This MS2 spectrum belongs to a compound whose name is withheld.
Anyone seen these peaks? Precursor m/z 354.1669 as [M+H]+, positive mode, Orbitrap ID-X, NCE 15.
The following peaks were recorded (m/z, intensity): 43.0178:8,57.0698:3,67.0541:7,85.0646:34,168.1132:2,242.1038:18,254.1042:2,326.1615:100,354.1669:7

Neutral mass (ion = [M+H]+): 354.1669 - 1.0073 = 353.1596 Da.
Exam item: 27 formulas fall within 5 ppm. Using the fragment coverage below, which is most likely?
C17H27N3OS2 +0.2 ppm, 100%
C13H24FN3O7 -0.6 ppm, 100%
C17H19N7O2 -1.1 ppm, 100%
Result: C17H19N7O2 (-1.1 ppm, RDBE 12). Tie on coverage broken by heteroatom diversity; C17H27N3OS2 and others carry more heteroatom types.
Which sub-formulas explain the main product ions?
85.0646 C5H9O+, loss of C12H11N7O
67.0541 C5H7+, loss of C12H13N7O2
57.0698 C4H9+, loss of C13H11N7O2; butyl cation
43.0178 C2H3O+, loss of C15H17N7O
Cleavage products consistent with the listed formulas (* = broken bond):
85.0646 *CC1CCCO1
Assigned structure O=C(Cc1ccc(-n2cnnn2)cc1)Nc1cnn(CC2CCCO2)c1; molecular formula C17H19N7O2.
